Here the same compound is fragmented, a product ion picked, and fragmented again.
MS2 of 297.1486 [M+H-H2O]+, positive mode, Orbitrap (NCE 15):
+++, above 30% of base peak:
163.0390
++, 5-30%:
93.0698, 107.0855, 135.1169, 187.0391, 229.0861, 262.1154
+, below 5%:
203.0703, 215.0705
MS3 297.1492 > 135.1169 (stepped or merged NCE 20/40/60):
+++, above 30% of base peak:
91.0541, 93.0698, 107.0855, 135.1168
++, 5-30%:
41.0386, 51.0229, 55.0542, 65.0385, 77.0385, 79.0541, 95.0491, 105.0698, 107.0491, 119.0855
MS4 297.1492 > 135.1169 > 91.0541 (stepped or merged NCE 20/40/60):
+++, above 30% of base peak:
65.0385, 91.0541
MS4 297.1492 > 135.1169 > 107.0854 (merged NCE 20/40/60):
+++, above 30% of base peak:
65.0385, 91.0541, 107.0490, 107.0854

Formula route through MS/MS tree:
C19H21O3+ -(C9H6O3)-> C10H15+ -(C3H8)-> C7H7+
C19H21O3+ -(C9H6O3)-> C10H15+ -(C2H4)-> C8H11+
Formula: C19H22O4
Np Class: Shikimates and Phenylpropanoids / Coumarins
Smiles: CC(C)=CC(O)CC(C)=CCOc1ccc2ccc(=O)oc2c1
Name: Anisocoumarin h
